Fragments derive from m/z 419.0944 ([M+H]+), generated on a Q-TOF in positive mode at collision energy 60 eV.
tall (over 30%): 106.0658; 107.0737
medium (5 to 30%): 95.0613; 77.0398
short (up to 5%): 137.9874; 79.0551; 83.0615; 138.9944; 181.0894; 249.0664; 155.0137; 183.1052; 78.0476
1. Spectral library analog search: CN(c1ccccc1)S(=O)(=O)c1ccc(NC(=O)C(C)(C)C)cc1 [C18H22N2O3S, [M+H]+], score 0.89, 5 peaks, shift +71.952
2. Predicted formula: C19H19ClN4O3S
3. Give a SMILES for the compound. Cc1n[nH]cc1CNC(=O)c1cc(S(=O)(=O)N(C)c2ccccc2)ccc1Cl
